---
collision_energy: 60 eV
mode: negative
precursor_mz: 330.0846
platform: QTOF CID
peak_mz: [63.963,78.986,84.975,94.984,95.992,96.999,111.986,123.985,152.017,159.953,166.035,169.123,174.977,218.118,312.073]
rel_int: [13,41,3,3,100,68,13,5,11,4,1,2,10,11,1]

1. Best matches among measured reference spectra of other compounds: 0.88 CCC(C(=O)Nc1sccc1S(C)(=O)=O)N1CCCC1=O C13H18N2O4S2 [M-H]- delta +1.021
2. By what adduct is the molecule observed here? [M-H]-
3. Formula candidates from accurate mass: C14H21NO4S2 (+2.0 ppm), C16H23Cl2NS (-2.9 ppm), C7H16ClF2N9S (+3.9 ppm); 68 CHNOPSFCl formulas within 10 ppm
4. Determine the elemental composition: C14H21NO4S2
5. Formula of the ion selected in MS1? C14H20NO4S2-
6. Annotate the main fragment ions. 152.017 C7H6NOS-; 96.999 C4H3NS-; 95.992 C4H2NS-; 78.986 CH3O2S-; 63.963 O2S-
7. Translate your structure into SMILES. CS(=O)(=O)c1ccsc1NC(=O)CCCC1CCOCC1
